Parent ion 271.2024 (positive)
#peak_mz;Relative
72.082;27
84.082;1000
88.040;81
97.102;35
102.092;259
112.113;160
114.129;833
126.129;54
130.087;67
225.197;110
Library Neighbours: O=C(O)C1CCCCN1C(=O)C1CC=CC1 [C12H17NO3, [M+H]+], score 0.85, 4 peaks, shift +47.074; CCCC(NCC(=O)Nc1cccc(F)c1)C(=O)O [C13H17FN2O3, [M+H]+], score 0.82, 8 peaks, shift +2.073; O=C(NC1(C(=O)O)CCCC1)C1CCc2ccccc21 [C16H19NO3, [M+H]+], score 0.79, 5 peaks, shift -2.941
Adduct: [M+H]+
Formula: C14H26N2O3
Fragments: 114.129 C7H16N+, 102.092 C5H12NO+, 84.082 C5H10N+
Name: 2-{[2-(3,5-dimethylpiperidin-1-yl)-2-oxoethyl]amino}pentanoic acid
Smiles: CCCC(NCC(=O)N1CC(C)CC(C)C1)C(=O)O
Instrument: Bruker timsTOF Pro 2
Collision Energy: 40 eV
Ccs: 170.3
